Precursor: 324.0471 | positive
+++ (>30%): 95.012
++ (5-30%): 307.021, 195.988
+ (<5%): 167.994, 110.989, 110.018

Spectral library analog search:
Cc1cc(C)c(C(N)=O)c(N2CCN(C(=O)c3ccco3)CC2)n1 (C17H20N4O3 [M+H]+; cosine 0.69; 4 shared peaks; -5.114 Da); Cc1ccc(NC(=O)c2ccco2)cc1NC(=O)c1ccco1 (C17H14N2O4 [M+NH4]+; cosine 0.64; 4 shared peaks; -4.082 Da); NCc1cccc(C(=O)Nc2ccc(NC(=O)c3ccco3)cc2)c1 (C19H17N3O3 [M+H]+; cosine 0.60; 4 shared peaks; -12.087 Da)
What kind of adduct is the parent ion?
[M+H]+
Exact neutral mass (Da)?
323.0398
Which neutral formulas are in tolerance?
C13H13N3O3S2 (0.0 ppm), C11H7F2N7OS (-0.8 ppm), C10H11F2N3O5S (+3.3 ppm); 42 CHNOPSFCl formulas within 5 ppm
Identify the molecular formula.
C13H13N3O3S2
Exercise: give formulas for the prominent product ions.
307.021 C13H11N2O3S2+, 195.988 C8H6NOS2+, 95.012 C5H3O2+
Please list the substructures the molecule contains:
amide, furan, thiophene
What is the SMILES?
c1(C(=O)NC(=S)Nc2sc(C)c(C)c2C(N)=O)ccco1
Putative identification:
N-[(3-carbamoyl-4,5-dimethylthiophen-2-yl)carbamothioyl]furan-2-carboxamide
Which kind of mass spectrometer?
Orbitrap ID-X
Energy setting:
NCE 20/30/60 merged
